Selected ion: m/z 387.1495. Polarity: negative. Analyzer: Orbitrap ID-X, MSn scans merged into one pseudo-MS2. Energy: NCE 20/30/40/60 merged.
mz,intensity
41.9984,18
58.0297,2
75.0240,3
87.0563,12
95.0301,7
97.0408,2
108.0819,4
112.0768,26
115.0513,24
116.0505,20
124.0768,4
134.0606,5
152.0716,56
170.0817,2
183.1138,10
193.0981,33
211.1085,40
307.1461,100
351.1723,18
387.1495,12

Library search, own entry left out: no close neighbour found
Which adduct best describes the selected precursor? [M+Cl]-
Neutral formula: C18H25FN2O4
Which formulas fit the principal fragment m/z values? 307.1461 C16H20FN2O3-, 211.1085 C10H15N2O3-, 152.0716 C8H10NO2-
Structure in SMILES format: CC(O)C(NC(=O)C1CCCC1)C(=O)NCC(O)c1ccccc1F
